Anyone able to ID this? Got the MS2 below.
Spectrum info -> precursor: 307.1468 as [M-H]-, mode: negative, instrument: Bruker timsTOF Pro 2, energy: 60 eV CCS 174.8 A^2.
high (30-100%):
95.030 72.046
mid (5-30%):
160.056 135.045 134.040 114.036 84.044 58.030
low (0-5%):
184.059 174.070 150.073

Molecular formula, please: C16H21FN2O3
Please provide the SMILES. CN(CCC(=O)O)C(=O)C1CCCN1Cc1ccc(F)cc1
